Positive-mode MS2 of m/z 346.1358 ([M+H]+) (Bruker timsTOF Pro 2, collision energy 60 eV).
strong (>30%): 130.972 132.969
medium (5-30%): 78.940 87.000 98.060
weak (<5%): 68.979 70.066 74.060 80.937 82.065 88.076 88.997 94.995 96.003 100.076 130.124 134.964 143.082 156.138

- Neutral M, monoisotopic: 345.1278
- Proposed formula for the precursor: C15H25ClN3O2S+
- What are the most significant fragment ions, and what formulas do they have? 130.972 C5H4ClS+, 98.060 C5H8NO+, 94.995 C5H3S+
- Write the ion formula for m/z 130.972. C5H4ClS+
- The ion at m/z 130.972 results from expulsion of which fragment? C10H21N3O2
- Notable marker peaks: 100.076 = methylene-morpholinium
- Deduce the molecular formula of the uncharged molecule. C15H24ClN3O2S
- Rings/DBs: 5
- Substructures: tertiary amine, urea, morpholine, thiophene, aryl chloride
- What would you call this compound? 3-[(5-chlorothiophen-2-yl)methyl]-1-{[4-(2-methylpropyl)morpholin-2-yl]methyl}urea
- Translate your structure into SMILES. CC(C)CN1CCOC(CNC(=O)NCc2ccc(Cl)s2)C1
